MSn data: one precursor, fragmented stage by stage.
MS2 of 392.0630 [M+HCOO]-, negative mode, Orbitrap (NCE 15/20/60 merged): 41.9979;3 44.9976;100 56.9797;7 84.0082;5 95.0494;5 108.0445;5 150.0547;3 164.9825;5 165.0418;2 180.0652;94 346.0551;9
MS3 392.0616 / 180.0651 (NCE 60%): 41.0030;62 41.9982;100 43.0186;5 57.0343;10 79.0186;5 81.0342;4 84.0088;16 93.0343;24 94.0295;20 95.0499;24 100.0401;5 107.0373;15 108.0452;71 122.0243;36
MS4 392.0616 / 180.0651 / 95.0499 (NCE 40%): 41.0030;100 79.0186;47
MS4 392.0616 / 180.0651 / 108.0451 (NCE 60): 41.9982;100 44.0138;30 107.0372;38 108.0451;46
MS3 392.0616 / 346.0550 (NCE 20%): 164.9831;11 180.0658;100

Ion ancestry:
C18H18NO5S2-, minus CH2O2 gives C17H16NO3S2-
Formula	C17H17NO3S2
Smiles	Cc1cc(C(=O)NCC(O)c2ccc(-c3cccs3)s2)c(C)o1
